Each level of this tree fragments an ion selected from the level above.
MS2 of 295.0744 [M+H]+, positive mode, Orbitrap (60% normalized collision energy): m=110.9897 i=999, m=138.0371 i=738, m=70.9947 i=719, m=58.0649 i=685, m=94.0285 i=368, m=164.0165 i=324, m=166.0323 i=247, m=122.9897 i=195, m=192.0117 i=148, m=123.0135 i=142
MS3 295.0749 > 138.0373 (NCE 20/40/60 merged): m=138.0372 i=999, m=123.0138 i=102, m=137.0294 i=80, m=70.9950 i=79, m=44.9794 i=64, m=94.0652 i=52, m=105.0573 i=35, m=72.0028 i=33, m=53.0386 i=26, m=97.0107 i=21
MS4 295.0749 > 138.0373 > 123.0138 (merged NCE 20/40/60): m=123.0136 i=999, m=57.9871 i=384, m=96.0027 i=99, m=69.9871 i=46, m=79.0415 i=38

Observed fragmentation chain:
C13H15N2O4S+ -(C6H7NO4)-> C7H8NS+ -(CH3)-> C6H5NS+
{"formula": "C13H14N2O4S", "smiles": "Cc1sc(-c2ccco2)nc1C(=O)N(C)C(C)C(=O)O"}
